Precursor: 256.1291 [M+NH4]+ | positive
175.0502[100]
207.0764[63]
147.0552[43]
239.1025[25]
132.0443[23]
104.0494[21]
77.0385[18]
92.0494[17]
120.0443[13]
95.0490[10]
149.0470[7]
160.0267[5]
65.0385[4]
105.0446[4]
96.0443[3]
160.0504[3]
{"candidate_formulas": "C11H14N2O4 (-0.3 ppm), C9H16F2N2OS (+0.6 ppm), C11H20ClFS (-2.3 ppm); 4 CHNOPSFCl formulas within 5 ppm", "formula": "C11H14N2O4", "fragments": "239.1025 C11H15N2O4+; 207.0764 C10H11N2O3+; 175.0502 C9H7N2O2+; 147.0552 C8H7N2O+; 132.0443 C8H6NO+; 120.0443 C7H6NO+; 104.0494 C7H6N+; 77.0385 C6H5+", "neutral_losses": "H3N (ammonia from the adduct) to 239.1025", "diagnostic_ions": "77.0385 = phenyl", "class": "Benzene and substituted derivatives", "smiles": "COC(=O)Nc1ccc(C)c(NC(=O)OC)c1", "name": "Obtucarbamate A", "instrument": "Orbitrap ID-X, MSn scans merged into one pseudo-MS2", "collision_energy": "merged NCE 15/20/40/60"}
